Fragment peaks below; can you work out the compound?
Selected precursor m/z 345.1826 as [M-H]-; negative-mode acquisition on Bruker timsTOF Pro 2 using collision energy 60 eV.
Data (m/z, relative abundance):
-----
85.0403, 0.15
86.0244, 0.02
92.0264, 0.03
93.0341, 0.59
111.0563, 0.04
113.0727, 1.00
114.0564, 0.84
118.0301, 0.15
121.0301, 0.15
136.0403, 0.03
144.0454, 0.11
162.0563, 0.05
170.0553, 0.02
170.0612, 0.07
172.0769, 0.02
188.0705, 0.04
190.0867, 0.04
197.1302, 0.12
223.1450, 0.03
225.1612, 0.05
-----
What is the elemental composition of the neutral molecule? C19H26N2O4
Connectivity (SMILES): CCC(NC(=O)C1CCCN1C(=O)c1ccccc1O)C1CCCO1
